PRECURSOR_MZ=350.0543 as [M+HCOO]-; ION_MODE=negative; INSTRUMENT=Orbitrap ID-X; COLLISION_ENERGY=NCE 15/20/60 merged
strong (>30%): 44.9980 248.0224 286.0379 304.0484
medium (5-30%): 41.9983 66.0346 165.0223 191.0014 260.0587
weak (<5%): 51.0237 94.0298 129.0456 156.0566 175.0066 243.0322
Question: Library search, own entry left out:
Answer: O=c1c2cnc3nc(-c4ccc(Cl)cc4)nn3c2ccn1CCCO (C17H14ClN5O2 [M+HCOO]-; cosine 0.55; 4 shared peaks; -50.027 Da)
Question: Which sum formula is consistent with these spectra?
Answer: C14H12ClN3O3
Question: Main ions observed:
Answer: 304.0484 C14H11ClN3O3-; 286.0379 C14H9ClN3O2-; 260.0587 C13H11ClN3O-; 248.0224 C11H7ClN3O2-; 191.0014 C9H4ClN2O-; 165.0223 C8H6ClN2-; 66.0346 C4H4N-; 41.9983 CNO-
Question: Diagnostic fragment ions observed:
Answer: 41.9983 = cyanate
Question: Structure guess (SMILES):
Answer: Cc1c(N2C(=O)C3C(O)CCN3C2=O)ccc(C#N)c1Cl
